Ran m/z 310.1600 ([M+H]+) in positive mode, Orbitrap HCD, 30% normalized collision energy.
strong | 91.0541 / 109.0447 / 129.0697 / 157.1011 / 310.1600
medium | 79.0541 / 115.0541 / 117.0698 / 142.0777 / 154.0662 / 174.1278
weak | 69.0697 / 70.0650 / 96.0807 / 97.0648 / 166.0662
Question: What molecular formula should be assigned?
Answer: C20H20FNO
Question: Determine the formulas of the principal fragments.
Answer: 174.1278 C12H16N+, 157.1011 C12H13+, 142.0777 C11H10+, 129.0697 C10H9+, 115.0541 C9H7+, 109.0447 C7H6F+, 91.0541 C7H7+, 79.0541 C6H7+
Question: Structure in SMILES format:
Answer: c1ccccc1C1CC2(C1)CN(C(=O)Cc1ccc(F)cc1)C2
